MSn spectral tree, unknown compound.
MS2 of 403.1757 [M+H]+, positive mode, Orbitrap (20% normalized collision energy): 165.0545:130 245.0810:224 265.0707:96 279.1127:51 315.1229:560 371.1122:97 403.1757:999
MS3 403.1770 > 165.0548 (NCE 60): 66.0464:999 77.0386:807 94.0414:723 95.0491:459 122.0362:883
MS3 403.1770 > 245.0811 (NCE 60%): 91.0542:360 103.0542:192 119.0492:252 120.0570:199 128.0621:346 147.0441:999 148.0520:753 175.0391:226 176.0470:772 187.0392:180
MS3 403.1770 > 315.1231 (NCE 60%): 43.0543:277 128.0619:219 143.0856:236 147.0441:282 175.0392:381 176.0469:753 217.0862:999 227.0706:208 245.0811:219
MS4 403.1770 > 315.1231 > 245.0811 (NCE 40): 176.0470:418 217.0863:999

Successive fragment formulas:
C22H27O7+ -(C8H14O3)-> C14H13O4+
C22H27O7+ -(C4H8O2)-> C18H19O5+ -(C4H6O)-> C14H13O4+
What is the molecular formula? C22H26O7. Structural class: Phenylpropanoids and polyketides > Coumarins and derivatives > Furanocoumarins. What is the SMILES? CC(C)C(=O)OC1c2cc3ccc(=O)oc3cc2OC1C(C)(C)OC(=O)C(C)C.
